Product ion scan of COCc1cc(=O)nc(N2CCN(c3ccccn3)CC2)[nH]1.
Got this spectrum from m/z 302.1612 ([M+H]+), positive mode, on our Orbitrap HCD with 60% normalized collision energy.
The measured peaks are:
MZ:69.0445, rel_int:53; MZ:78.0336, rel_int:60; MZ:82.0285, rel_int:28; MZ:84.0554, rel_int:88; MZ:94.0649, rel_int:63
MZ:95.0602, rel_int:39; MZ:96.0442, rel_int:180; MZ:107.0601, rel_int:26; MZ:119.0603, rel_int:46; MZ:121.0758, rel_int:999
MZ:122.0711, rel_int:272; MZ:123.0788, rel_int:29; MZ:132.0682, rel_int:37; MZ:147.0915, rel_int:206; MZ:150.0661, rel_int:260
MZ:151.0740, rel_int:154; MZ:167.0689, rel_int:41; MZ:182.0925, rel_int:257
